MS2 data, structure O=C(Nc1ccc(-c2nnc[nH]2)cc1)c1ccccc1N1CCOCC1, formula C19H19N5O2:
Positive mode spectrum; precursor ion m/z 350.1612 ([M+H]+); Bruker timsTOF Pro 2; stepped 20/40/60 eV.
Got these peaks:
mz[91.0553]=0.07
mz[105.0346]=0.08
mz[115.0553]=0.06
mz[117.0624]=0.13
mz[132.0819]=0.10
mz[143.0737]=0.05
mz[144.0818]=0.34
mz[146.0612]=0.09
mz[160.0765]=0.16
mz[172.0765]=0.05
mz[190.0870]=1.00
mz[350.1618]=0.18
Collision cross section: 190.3
